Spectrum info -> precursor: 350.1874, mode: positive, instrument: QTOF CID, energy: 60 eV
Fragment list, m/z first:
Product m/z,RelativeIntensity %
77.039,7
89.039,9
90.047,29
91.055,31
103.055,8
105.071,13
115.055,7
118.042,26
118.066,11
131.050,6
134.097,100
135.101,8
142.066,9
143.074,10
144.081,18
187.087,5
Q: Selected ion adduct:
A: [M+H]+
Q: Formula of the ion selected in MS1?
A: C21H24N3O2+
Q: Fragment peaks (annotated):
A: 144.081 C10H10N+, 134.097 C9H12N+, 118.066 C8H8N+, 91.055 C7H7+, 90.047 C7H6+
Q: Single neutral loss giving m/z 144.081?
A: C11H14N2O2
Q: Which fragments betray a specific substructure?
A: 91.055 = benzyl/tropylium; 77.039 = phenyl
Q: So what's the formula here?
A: C21H23N3O2
Q: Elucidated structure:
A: CN(C)C(=O)c1ccc(CNC(=O)c2cccc(N3CC=CC3)c2)cc1
